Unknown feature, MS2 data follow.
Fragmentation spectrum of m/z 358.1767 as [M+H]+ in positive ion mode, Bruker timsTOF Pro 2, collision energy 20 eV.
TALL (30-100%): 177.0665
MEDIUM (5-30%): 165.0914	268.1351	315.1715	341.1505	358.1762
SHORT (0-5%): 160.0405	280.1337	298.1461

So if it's [M+H]+, the molecule itself is 358.1767 - 1.0073 = 357.1694 Da.
There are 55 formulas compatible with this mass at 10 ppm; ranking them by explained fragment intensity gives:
C12H23N9O2S -0.3 ppm, 100%
C19H23N3O4 +1.6 ppm, 100%
C13H24N7O3P +4.5 ppm, 100%
C17H20FN7O -5.4 ppm, 100%
C12H20FN9O3 +5.9 ppm, 100%
Coverage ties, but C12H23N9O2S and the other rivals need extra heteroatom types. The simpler C19H23N3O4 is right (+1.6 ppm; RDBE 10).
Interpreting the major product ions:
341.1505 C19H21N2O4+, loss of ammonia (H3N)
315.1715 C18H23N2O3+, loss of isocyanic acid (CHNO)
268.1351 C17H18NO2+, loss of C2H6N2O2
177.0665 C9H9N2O2+, loss of C10H15NO2
165.0914 C10H13O2+, loss of C9H11N3O2
160.0405 C9H6NO2+, loss of C10H18N2O2
Putative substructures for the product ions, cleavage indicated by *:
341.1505 *C(=O)NCc1ccc(C(=O)NCCc2ccc(OC)c(OC)c2)cc1
315.1715 *NCc1ccc(C(=O)NCCc2ccc(OC)c(OC)c2)cc1
177.0665 *C(=O)c1ccc(CNC(N)=O)cc1
165.0914 *CCc1ccc(OC)c(OC)c1
Best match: COc1cc(CCNC(=O)c2ccc(CNC(N)=O)cc2)ccc1OC [C19H23N3O4]
